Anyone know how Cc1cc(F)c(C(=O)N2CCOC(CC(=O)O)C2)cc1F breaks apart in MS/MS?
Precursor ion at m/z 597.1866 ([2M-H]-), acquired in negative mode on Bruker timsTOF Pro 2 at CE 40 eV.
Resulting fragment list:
strong (>30%): 171.026 298.090 [C14H14F2NO4-]
medium (5-30%): 190.067 [C11H9FNO-] 204.083 [C12H11FNO-] 214.068 [C10H10F2NO2-] 234.093 [C13H13FNO2-]
weak (<5%): 216.083 [C13H11FNO-]
